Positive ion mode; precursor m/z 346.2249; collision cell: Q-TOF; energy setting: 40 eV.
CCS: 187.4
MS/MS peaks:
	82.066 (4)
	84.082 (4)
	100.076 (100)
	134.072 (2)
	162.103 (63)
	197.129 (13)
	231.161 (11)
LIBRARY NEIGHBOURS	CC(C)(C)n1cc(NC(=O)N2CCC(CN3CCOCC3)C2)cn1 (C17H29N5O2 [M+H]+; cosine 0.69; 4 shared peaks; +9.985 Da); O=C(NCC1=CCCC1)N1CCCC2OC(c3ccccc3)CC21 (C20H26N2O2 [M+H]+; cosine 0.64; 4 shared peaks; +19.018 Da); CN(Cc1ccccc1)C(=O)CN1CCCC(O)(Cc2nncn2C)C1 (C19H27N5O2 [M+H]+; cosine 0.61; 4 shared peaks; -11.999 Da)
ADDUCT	[M+H]+
NEUTRAL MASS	345.2165
CANDIDATE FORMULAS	C18H27N5O2 (+3.3 ppm), C18H35NOS2 (+4.7 ppm), C13H27F4N5O (+7.1 ppm), C15H28F5N3 (-7.9 ppm); 17 CHNOPSFCl formulas within 10 ppm
FORMULA	C18H27N5O2
DIAGNOSTIC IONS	100.076 = methylene-morpholinium
SMILES	O=C(C1CCCN1Cc1nnc(C2CC2)n1C1CC1)N1CCOCC1
